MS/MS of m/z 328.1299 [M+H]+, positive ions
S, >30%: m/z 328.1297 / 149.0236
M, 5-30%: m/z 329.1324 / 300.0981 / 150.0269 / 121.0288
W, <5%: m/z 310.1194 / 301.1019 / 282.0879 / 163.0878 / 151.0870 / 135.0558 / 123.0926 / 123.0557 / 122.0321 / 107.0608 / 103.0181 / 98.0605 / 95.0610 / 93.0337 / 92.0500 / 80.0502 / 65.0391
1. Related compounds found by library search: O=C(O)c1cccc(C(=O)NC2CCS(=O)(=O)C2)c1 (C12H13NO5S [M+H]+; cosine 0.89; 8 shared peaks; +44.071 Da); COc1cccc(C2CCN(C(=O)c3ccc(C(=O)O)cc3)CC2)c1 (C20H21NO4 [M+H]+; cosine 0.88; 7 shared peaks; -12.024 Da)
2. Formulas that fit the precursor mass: C17H17N3O4 (+2.2 ppm), C10H19F6N3S (+6.8 ppm), C10H22FN5O2S2 (+8.3 ppm); 50 CHNOPSFCl formulas within 10 ppm
3. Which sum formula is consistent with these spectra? C17H17N3O4
4. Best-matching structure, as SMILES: CCn1cnc2c(c1=O)CCN(C(=O)c1ccc(C(=O)O)cc1)C2
5. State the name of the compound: 4-{3-ethyl-4-oxo-3H,4H,5H,6H,7H,8H-pyrido[3,4-d]pyrimidine-7-carbonyl}benzoic acid
6. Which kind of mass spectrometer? Bruker timsTOF Pro 2
7. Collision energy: stepped 20/40/60 eV
8. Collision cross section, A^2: 185.2
